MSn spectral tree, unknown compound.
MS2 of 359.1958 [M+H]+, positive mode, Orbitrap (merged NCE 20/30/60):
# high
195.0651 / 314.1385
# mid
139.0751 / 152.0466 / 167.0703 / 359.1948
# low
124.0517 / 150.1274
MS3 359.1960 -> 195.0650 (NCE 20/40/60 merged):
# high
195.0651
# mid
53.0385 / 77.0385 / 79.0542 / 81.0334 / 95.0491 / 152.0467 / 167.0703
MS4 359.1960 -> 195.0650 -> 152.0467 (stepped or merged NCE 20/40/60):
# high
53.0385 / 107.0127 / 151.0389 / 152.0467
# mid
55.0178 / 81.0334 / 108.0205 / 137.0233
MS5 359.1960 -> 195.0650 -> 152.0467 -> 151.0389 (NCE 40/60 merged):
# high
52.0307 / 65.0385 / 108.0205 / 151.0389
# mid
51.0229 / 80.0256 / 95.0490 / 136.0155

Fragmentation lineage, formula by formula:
C20H27N2O4+ -(C10H16N2)-> C10H11O4+ -(C2H3O)-> C8H8O3+ -(H)-> C8H7O3+
- Which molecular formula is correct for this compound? C20H26N2O4
- Please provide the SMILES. COc1cc(C(=O)NCC(c2ccccc2)N(C)C)cc(OC)c1OC
